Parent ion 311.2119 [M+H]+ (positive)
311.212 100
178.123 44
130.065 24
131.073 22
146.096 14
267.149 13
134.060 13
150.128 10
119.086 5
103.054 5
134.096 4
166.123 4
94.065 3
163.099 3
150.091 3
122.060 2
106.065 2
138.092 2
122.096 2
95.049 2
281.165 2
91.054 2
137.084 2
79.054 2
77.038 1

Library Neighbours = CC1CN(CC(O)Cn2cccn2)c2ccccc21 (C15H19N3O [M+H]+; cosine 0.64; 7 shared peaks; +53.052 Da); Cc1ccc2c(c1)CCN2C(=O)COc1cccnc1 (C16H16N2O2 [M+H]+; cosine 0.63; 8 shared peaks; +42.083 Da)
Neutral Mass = 310.2045
Candidate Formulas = C20H26N2O (+0.4 ppm), C12H28ClFN6 (-0.6 ppm), C12H30N4O3S (+2.5 ppm), C15H26F4N2 (+4.6 ppm), C18H31O2P (-5.0 ppm); 7 CHNOPSFCl formulas within 5 ppm
Formula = C20H26N2O
Smiles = CCN(CC)c1ccc(C=Nc2c(C)cc(C)cc2C)c(O)c1
Name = 5-(diethylamino)-2-[(mesitylimino)methyl]phenol
Instrument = Orbitrap ID-X, MSn scans merged into one pseudo-MS2
Collision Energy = NCE 20/40/45/60 merged
